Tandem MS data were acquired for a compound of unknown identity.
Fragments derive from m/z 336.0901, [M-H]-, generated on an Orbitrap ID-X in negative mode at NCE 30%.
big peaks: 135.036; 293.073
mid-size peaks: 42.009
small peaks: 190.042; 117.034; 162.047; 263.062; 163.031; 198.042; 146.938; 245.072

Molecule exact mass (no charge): 337.0975. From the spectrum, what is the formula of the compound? C17H12FN5O2. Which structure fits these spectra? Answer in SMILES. O=C(NCc1nnnn1-c1ccc(F)cc1)c1cc2ccccc2o1.
